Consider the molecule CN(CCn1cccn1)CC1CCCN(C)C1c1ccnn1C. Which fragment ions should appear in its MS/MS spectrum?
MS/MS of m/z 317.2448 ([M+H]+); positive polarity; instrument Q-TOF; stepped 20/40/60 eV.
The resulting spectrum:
strong (>30%): 138.103 [C7H12N3+] 317.246 [C17H29N6+]
medium (5-30%): 70.067 [C4H8N+] 192.150 [C11H18N3+]
weak (<5%): 110.098 [C7H12N+] 95.062 [C5H7N2+]
CCS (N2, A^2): 171.3
